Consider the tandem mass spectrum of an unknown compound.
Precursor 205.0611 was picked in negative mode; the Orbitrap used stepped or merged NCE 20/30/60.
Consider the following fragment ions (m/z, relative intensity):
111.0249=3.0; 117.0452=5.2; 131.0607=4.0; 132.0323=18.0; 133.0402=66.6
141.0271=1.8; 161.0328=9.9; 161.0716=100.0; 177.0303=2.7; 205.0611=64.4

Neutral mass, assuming [M-H]-: 205.0611 + 1.0073 = 206.0684 Da.
Even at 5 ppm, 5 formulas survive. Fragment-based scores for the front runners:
C5H11ClN6O +0.4 ppm, 40%
C8H12F2N2S -2.7 ppm, 2%
C10H10N2O3 -3.7 ppm, 93%
m/z 161.0716 is explained by C10H10N2O3 as C9H9N2O-; no subformula of C5H11ClN6O matches it.
C10H10N2O3 (-3.7 ppm, RDBE 7) gives the best fit to the product ions.
Observed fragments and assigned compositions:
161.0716 C9H9N2O-, loss of carbon dioxide (CO2)
133.0402 C7H5N2O-, loss of C3H4O2
132.0323 C7H4N2O-, loss of C3H5O2
131.0607 C8H7N2-, loss of C2H2O3
117.0452 C7H5N2-, loss of C3H4O3
What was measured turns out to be CCn1c(=O)[nH]c2ccc(C(=O)O)cc21, i.e. C10H10N2O3.
